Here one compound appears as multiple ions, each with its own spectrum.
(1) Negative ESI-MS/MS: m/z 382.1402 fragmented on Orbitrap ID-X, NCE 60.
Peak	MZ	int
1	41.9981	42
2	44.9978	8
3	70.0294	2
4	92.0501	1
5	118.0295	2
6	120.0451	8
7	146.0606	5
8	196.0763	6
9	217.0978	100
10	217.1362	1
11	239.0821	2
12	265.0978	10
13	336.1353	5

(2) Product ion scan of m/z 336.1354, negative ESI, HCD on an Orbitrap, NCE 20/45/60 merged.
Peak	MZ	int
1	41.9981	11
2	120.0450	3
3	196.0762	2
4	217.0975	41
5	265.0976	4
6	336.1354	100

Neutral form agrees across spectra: 337.1420 from 382.1402 as [M+HCOO]-; 337.1427 from 336.1354 as [M-H]-.
- Which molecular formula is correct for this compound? C19H19N3O3
- MS2 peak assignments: from the [M+HCOO]- precursor, 265.0978 C16H13N2O2-; 217.0978 C12H13N2O2-; 196.0763 C13H10NO-; 120.0451 C7H6NO-; 41.9981 CNO-
- Canonical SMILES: O=C1CCN(C(=O)c2ccc(C(=O)Nc3ccccc3)cc2)CCN1
